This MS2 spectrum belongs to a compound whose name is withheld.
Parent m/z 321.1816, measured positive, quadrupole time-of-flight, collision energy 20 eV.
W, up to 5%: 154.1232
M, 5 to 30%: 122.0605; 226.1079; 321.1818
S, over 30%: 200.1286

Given [M+H]+, one obtains M = 321.1816 - 1.0073 = 320.1743 Da.
27 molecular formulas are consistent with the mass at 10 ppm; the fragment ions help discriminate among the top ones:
C10H24N8O2S +0.1 ppm, 100%
C17H24N2O4 +2.2 ppm, 100%
C11H25N6O3P +5.5 ppm, 100%
C10H21FN8O3 +7.1 ppm, 100%
Rather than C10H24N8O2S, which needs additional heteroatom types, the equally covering C17H24N2O4 is selected (+2.2 ppm, RDBE 7).
Fragment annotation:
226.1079 C11H16NO4+, loss of C6H9N
200.1286 C10H18NO3+, loss of C7H7NO
122.0605 C7H8NO+, loss of C10H17NO3
Each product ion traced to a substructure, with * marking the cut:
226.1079 *C(=O)N1CCC(C2CCC(C(=O)O)O2)CC1
200.1286 *N1CCC(C2CCC(C(=O)O)O2)CC1
122.0605 *C(=O)c1[nH]c(C)cc1C
On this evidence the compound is (2R,5S)-5-[1-(3,5-dimethyl-1H-pyrrole-2-carbonyl)piperidin-4-yl]oxolane-2-carboxylic acid (C17H24N2O4), SMILES Cc1cc(C)c(C(=O)N2CCC(C3CCC(C(=O)O)O3)CC2)[nH]1.
Isomers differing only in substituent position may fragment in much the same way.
